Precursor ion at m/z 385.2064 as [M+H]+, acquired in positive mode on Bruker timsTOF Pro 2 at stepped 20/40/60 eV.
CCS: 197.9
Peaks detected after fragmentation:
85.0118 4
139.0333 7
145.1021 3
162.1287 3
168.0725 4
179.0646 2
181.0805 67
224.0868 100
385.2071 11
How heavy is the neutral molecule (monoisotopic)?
384.1984
Major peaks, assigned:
224.0868 C10H14N3OS+; 181.0805 C9H13N2S+; 168.0725 C8H12N2S+; 162.1287 C11H16N+; 139.0333 C6H7N2S+
Chemical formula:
C21H28N4OS
Count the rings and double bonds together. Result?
10
Substructure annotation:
aniline nitrogen; urea; benzene ring; pyrrolidine; thiazole
SMILES:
C1C(Cc2ccc(C)cc2)CN1C(=O)NCCc1csc(N2CCCC2)n1
